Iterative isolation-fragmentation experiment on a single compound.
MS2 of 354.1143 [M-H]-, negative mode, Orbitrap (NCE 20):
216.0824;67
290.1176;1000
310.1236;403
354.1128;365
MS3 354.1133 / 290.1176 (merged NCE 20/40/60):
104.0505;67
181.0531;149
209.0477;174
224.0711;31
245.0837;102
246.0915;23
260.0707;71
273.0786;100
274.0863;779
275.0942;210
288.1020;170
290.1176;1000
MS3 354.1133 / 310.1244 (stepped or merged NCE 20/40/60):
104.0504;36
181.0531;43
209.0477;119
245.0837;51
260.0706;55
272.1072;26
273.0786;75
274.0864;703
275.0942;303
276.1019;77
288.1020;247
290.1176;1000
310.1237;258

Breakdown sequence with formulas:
C20H17FNO4-, minus CHFO2 gives C19H16NO2-
C20H17FNO4-, minus CO2 gives C19H17FNO2-
1. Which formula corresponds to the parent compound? C20H18FNO4
2. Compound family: Benzenoids > Benzene and substituted derivatives > Biphenyls and derivatives
3. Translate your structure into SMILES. c1ccc(OC)cc1-c1ccc(NC(=O)C2=C(C(=O)O)CCC2)c(F)c1
4. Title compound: Vidofludimus
